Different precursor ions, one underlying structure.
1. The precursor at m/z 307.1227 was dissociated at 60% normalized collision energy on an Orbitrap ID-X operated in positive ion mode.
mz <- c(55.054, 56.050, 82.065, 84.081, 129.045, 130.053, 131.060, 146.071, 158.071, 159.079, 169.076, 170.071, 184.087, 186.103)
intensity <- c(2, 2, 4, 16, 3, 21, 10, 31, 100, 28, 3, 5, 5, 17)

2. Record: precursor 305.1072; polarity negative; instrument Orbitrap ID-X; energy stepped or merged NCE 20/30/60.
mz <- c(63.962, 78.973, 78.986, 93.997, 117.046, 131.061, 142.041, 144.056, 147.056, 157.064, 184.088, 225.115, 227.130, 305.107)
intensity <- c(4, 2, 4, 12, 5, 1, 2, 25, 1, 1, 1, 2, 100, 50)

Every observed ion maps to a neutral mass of 306.1154 from 307.1227 as [M+H]+; 306.1145 from 305.1072 as [M-H]-.
Which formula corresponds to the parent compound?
C14H18N4O2S
Product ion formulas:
from the [M-H]- precursor, 227.130 C13H15N4-; 144.056 C8H6N3-; 93.997 CH4NO2S-; 78.986 CH3O2S-; 63.962 O2S-
Annotation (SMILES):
CS(=O)(=O)N1CCC(CNc2ncnc3ccccc23)C1
